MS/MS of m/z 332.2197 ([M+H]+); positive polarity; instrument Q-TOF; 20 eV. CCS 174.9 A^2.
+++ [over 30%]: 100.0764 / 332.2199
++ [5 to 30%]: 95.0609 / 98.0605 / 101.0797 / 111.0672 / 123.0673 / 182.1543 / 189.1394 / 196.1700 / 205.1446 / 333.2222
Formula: C16H25N7O
Groups: tertiary amine; morpholine
Smiles: c1cc2nnnn2nc1NCC1(CN2CCOCC2)CCCCC1
